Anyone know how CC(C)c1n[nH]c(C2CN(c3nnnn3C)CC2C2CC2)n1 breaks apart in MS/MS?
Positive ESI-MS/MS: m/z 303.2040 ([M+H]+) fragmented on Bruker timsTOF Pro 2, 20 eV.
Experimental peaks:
big peaks (over 30%): m/z 192.1503 [C11H18N3+] 217.1455 [C12H17N4+] 219.1607 [C12H19N4+] 275.1982 303.2043 [C14H23N8+]
mid-size peaks (5 to 30%): m/z 138.1034 [C7H12N3+] 231.1609
